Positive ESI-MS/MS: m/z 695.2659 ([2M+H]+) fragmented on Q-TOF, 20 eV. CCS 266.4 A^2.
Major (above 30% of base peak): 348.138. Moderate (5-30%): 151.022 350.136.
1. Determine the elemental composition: C17H21N3O3S
2. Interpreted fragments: 151.022 C8H7OS+
3. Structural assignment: CSc1ccc(C(=O)N2CCOCC2c2noc(C(C)C)n2)cc1
4. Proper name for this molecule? 4-[4-(methylsulfanyl)benzoyl]-3-[5-(propan-2-yl)-1,2,4-oxadiazol-3-yl]morpholine
